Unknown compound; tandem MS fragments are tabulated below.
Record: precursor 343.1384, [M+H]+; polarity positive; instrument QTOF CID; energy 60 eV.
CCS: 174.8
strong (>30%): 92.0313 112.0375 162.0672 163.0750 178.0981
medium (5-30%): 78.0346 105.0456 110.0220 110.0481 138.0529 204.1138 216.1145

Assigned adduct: [M+H]+. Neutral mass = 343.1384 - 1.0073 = 342.1311 Da.
Only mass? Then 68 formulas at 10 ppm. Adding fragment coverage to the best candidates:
C8H17F3N10S +0.2 ppm, 100%
C10H15FN10O3 -0.4 ppm, 100%
C15H17F3N4O2 +2.2 ppm, 100%
C13H14N10O2 +2.9 ppm, 100%
C17H18N4O4 -4.9 ppm, 100%
Fragment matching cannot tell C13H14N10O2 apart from C15H17F3N4O2; the correct formula is C15H17F3N4O2 (+2.2 ppm, RDBE 8).
Working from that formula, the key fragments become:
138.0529 C5H7F3N+, loss of C10H11N3O2
112.0375 C3H5F3N+, loss of C12H13N3O2
110.0220 C3H3F3N+, loss of C12H15N3O2
92.0313 C3H4F2N+, loss of C12H14FN3O2
So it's CCc1nn(C2CCN(CC(F)(F)F)C2=O)c(=O)c(C#N)c1CC, which fits C15H17F3N4O2.
